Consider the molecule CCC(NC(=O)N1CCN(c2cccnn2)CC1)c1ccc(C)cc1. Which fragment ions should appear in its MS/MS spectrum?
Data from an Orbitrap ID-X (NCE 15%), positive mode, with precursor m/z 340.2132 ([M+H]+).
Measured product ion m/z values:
strong (>30%): 133.1011 [C10H13+] 165.1134 [C8H13N4+] 208.1194 [C9H14N5O+]
medium (5-30%): 340.2130 [C19H26N5O+]
weak (<5%): 105.0698 [C8H9+] 143.1543
